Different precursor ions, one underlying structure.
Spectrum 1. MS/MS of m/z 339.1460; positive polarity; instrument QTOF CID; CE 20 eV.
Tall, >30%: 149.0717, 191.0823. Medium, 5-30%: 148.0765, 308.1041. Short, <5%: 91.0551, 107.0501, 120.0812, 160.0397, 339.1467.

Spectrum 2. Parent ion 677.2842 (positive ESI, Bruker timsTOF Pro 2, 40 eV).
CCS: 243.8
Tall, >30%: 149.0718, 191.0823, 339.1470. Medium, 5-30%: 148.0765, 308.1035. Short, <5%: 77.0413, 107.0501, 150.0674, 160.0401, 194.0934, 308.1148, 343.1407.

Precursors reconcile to 338.1387 from 339.1460 as [M+H]+, 338.1385 from 677.2842 as [2M+H]+.
formula: C18H18N4O3
fragments: from the [M+H]+ precursor, 308.1041 C17H14N3O3+, 160.0397 C9H6NO2+, 149.0717 C8H9N2O+, 148.0765 C9H10NO+
smiles: CNC(=O)c1ccc(CNc2nc(-c3cccc(OC)c3)no2)cc1
